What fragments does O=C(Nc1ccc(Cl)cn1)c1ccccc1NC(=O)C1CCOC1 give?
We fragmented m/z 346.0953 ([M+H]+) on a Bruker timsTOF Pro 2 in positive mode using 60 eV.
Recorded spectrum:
peak 69.034 / 24.5 | peak 90.034 / 25.1 | peak 92.050 / 29.0 | peak 111.995 / 35.3 | peak 115.054 / 29.6 | peak 120.045 / 68.0 | peak 129.022 / 63.5 | peak 132.045 / 34.7 | peak 142.066 / 37.8 | peak 146.024 / 100.0 | peak 170.061 / 25.4 | peak 188.071 / 46.0
